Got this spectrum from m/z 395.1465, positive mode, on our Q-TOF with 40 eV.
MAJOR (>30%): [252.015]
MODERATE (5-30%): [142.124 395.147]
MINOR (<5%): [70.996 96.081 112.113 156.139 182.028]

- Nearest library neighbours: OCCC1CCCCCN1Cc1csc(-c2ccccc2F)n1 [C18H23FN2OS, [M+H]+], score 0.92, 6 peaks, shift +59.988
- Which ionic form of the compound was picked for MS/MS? [M+H]+
- Which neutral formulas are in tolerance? C19H26N2O3S2 (+1.9 ppm), C15H30Cl2F2N2OS (-8.1 ppm), C14H21ClF6N4 (+8.4 ppm); 151 CHNOPSFCl formulas within 10 ppm
- Molecular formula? C19H26N2O3S2
- What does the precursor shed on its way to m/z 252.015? C8H17NO
- Identified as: (1-{[2-(4-methanesulfonylphenyl)-1,3-thiazol-4-yl]methyl}-3-propylpyrrolidin-3-yl)methanol
- Best-matching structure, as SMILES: CCCC1(CO)CCN(Cc2csc(-c3ccc(S(C)(=O)=O)cc3)n2)C1
